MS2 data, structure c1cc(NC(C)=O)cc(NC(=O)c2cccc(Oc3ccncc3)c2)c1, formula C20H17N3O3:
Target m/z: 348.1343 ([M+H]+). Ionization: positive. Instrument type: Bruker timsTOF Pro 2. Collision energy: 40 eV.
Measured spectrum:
+++, 30-100%: 306.1244 [C18H16N3O2+] / 348.1353 [C20H18N3O3+]
++, 5-30%: 198.0560 [C12H8NO2+] / 171.0685 [C11H9NO+] / 170.0609 [C11H8NO+] / 330.1249 [C20H16N3O2+]
+, 0-5%: 277.1220 / 289.0979 [C18H13N2O2+] / 142.0659 [C10H8N+]
Collision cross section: 181.7
